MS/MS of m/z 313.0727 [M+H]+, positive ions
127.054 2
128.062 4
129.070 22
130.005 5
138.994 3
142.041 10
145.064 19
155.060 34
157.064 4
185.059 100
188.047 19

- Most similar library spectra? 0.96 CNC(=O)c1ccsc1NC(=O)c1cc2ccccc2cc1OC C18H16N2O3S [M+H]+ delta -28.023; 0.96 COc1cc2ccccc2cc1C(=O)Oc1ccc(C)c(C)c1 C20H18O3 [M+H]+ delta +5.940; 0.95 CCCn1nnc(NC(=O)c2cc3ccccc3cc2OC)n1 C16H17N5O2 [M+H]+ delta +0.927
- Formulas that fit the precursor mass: C13H11F3N4S (-0.7 ppm), C8H17N4O5PS (-1.0 ppm), C14H13FO7 (+2.9 ppm), C17H13ClN2O2 (-3.6 ppm), C10H12N6O4S (+4.3 ppm); 38 CHNOPSFCl formulas within 5 ppm
- So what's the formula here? C17H13ClN2O2
- Going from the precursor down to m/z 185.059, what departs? C5H5ClN2
- SMILES: COc1cc2ccccc2cc1C(=O)Nc1ccc(Cl)cn1
- Instrument: Orbitrap ID-X
- Collision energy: NCE 60
